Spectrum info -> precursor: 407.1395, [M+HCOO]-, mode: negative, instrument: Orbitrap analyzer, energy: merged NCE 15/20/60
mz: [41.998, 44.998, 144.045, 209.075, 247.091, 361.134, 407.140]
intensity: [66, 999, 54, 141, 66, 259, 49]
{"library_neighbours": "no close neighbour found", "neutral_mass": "362.1413", "formula": "C17H22N4O3S", "precursor_ion": "C18H23N4O5S-", "smiles": "CSCc1cccc(CNC(=O)NC2CCOC2c2nc(C)no2)c1", "name": "rac-3-[(2R,3S)-2-(3-methyl-1,2,4-oxadiazol-5-yl)oxolan-3-yl]-1-({3-[(methylsulfanyl)methyl]phenyl}methyl)urea"}
